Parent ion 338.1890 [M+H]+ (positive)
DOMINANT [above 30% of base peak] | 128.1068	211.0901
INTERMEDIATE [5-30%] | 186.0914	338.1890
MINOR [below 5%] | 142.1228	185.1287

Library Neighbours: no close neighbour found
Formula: C17H27N3O2S
Fragments: 211.0901 C10H15N2OS+, 128.1068 C7H14NO+
Smiles: CC(C)(C)c1nc(CCNC(=O)N2CCC3(CCO3)CC2)cs1
Instrument: Orbitrap ID-X
Collision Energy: NCE 20
